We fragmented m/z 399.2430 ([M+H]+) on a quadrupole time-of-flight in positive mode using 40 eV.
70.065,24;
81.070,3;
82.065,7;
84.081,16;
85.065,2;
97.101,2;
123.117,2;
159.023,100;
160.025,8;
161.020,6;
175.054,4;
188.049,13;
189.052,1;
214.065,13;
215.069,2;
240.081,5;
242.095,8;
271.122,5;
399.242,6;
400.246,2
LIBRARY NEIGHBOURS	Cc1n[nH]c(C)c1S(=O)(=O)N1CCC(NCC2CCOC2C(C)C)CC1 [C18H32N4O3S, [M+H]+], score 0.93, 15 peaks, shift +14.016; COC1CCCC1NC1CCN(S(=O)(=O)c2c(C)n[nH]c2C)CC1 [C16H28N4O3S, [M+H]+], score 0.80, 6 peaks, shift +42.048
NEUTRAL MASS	398.2352
FORMULA	C19H34N4O3S
DIAGNOSTIC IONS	84.081 = tetrahydropyridinium (piperidine type)
SMILES	Cc1n[nH]c(C)c1S(=O)(=O)N1CCC(NCC2CCOC2C(C)(C)C)CC1
NAME	N-{[(2S,3R)-2-tert-butyloxolan-3-yl]methyl}-1-[(3,5-dimethyl-1H-pyrazol-4-yl)sulfonyl]piperidin-4-amine
